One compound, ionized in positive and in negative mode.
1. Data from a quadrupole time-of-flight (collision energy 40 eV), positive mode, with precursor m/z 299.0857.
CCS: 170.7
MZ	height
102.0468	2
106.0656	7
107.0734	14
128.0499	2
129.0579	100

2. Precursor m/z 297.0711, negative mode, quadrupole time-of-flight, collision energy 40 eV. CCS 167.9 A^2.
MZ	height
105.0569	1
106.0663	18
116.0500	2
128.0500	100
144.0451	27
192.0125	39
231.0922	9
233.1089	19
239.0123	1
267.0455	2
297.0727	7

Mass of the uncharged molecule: 298.0784 from 299.0857 as [M+H]+, 298.0784 from 297.0711 as [M-H]-.
Formula: C16H14N2O2S
Fragments: from the [M+H]+ precursor, 129.0579 C9H7N+, 107.0734 C7H9N+, 106.0656 C7H8N+
Smiles: Cc1ccccc1NS(=O)(=O)c1ccc2ncccc2c1
